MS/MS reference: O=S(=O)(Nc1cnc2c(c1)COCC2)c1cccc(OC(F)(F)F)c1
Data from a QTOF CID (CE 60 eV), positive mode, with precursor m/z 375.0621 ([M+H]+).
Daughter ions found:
strong (>30%): [93.058 / 120.069 / 150.080]
medium (5-30%): [92.050]
weak (<5%): [123.069]
Collision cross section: 178.6
